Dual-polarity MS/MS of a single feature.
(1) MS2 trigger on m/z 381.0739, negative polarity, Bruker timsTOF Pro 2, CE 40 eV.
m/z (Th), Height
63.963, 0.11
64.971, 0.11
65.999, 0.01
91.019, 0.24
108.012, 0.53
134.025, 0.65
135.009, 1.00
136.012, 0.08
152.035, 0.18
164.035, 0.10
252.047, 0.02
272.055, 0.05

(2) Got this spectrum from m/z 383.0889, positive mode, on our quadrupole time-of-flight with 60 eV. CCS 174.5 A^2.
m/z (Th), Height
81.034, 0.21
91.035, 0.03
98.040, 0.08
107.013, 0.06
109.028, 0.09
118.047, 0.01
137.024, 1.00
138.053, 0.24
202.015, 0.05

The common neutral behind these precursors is 382.0812 from 381.0739 as [M-H]-; 382.0816 from 383.0889 as [M+H]+.
Which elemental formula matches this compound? C14H17F3N2O5S. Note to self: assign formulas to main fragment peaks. from the [M-H]- precursor, 152.035 C7H6NO3-; 135.009 C7H3O3-; 134.025 C7H4NO2-; 108.012 C2H6NO2S-; 91.019 C6H3O-. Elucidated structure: CN(C)S(=O)(=O)C1CN(C(=O)c2c(O)cccc2O)CC1C(F)(F)F.
